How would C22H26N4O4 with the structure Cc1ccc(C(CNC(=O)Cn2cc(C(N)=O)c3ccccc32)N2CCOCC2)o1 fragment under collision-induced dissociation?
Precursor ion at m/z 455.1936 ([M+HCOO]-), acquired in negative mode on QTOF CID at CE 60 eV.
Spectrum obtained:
strong (>30%): 130.066 [C9H8N-] 159.056 [C9H7N2O-] 171.056 [C10H7N2O-]
medium (5-30%): 116.050 [C8H6N-] 128.049 [C9H6N-]
weak (<5%): 141.044 [C9H5N2-]
